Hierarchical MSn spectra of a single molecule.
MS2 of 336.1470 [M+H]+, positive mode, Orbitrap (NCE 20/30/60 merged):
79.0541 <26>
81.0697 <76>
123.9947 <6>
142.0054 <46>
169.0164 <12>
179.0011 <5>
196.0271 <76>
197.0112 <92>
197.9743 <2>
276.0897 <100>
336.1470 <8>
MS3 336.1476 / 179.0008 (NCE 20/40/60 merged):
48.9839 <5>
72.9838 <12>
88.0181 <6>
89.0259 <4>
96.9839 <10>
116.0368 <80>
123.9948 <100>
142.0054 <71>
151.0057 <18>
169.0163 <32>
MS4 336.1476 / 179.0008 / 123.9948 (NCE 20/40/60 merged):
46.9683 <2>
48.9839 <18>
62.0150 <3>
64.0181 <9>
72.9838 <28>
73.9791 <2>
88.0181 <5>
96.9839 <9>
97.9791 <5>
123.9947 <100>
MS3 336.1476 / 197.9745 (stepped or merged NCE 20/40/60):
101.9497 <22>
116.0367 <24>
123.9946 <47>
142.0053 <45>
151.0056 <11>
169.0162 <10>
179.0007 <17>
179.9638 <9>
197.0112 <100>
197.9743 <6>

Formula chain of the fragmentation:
C17H23ClN3O2+, minus C9H19NO gives C8H4ClN2O+, minus C2HNO gives C6H3ClN+
Predicted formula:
C17H22ClN3O2
Best-matching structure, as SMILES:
CC(C)OC1CCC(NC(=O)c2ncc3cc(Cl)ccn23)CC1
Compound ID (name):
7-chloro-N-[4-(propan-2-yloxy)cyclohexyl]imidazo[1,5-a]pyridine-3-carboxamide
